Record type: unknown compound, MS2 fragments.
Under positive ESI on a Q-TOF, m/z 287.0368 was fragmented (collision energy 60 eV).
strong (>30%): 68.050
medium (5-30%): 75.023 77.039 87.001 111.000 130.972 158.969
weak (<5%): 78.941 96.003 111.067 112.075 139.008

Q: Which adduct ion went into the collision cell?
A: [M+H]+
Q: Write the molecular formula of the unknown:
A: C10H11ClN4O2S
Q: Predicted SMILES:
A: CC(c1nnnn1C)S(=O)(=O)c1cccc(Cl)c1
Q: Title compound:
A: 5-[1-(3-chlorobenzenesulfonyl)ethyl]-1-methyl-1H-1,2,3,4-tetrazole
